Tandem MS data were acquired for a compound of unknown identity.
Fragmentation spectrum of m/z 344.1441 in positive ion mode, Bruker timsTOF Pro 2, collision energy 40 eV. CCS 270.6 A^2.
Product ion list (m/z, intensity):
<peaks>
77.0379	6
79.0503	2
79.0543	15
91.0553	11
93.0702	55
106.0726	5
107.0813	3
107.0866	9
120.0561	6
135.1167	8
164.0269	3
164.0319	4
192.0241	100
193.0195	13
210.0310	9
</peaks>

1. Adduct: [M+H]+
2. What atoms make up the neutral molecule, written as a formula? C18H21N3O2S
3. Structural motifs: ester; pyrazole; thiazole
4. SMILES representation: n1cc(-c2nc(C(=O)OCC3=CCC4CC3C4(C)C)cs2)cn1C
